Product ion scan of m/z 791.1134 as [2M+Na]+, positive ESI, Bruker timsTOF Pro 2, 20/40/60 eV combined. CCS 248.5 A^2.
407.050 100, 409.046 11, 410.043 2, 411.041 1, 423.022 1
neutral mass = 384.0614
formula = C16H17FN2O4S2
